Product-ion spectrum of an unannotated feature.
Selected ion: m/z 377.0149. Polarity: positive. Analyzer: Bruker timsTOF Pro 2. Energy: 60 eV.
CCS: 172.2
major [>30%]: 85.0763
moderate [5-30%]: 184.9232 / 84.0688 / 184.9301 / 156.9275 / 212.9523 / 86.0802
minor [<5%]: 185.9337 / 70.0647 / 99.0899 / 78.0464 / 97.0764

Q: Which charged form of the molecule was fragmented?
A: [M+H]+
Q: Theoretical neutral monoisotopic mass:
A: 376.0092
Q: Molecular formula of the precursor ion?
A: C13H18BrN2O4S+
Q: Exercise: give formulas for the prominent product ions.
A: 184.9232 C6H2BrO2+; 156.9275 C5H2BrO+; 99.0899 C5H11N2+; 85.0763 C4H9N2+; 84.0688 C4H8N2+; 70.0647 C4H8N+
Q: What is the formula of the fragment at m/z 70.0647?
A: C4H8N+
Q: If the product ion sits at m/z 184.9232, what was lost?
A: C7H16N2O2S
Q: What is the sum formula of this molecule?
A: C13H17BrN2O4S
Q: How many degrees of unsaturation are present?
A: 6
Q: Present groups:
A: secondary amine; sulfonamide; benzene ring; piperazine; aryl bromide
Q: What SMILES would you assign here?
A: CC1CN(S(=O)(=O)c2cc3c(cc2Br)OCCO3)CCN1
Q: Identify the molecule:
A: 1-[(7-bromo-2,3-dihydro-1,4-benzodioxin-6-yl)sulfonyl]-3-methylpiperazine
